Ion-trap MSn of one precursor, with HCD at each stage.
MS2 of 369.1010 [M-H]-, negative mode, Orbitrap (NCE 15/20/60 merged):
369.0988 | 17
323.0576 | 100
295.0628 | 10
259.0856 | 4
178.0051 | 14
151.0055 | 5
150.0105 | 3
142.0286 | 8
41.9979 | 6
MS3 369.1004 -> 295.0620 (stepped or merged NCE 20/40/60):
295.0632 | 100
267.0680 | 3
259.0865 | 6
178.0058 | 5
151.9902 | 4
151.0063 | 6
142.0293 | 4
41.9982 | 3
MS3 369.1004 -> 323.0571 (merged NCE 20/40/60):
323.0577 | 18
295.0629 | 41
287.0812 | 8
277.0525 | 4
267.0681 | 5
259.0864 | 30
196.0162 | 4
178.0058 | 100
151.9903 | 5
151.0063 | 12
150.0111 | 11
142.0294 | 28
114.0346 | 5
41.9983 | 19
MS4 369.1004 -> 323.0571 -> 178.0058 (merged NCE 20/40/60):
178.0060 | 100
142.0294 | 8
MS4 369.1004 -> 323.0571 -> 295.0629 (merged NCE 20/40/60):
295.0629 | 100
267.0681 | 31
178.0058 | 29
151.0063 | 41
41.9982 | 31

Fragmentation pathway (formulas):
C20H18ClN2O3- -(C2H6O)-> C18H12ClN2O2- -(C9H7NO)-> C9H5ClNO-
C20H18ClN2O3- -(C2H6O)-> C18H12ClN2O2- -(CO)-> C17H12ClN2O-
- Based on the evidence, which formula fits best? C20H19ClN2O3
- Compound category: Quinolines and derivatives / Quinolones and derivatives
- What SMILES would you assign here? CCOC(=O)c1c(NCc2ccc(C)cc2)c2ccc(Cl)cc2[nH]c1=O
- Compound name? ETHYL 7-CHLORO-4-{[(4-METHYLPHENYL)METHYL]AMINO}-2-OXO-1,2-DIHYDROQUINOLINE-3-CARBOXYLATE
